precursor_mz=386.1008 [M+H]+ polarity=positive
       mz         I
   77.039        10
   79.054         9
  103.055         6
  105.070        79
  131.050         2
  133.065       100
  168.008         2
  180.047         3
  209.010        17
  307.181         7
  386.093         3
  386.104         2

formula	C18H16ClN5O3
precursor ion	C18H17ClN5O3+
smiles	C1(NC(=O)c2cc(Cl)c(-n3cnnn3)cc2OC)CCOc2ccccc21
instrument	Bruker timsTOF Pro 2
collision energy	20/40/60 eV combined
ccs	201.8
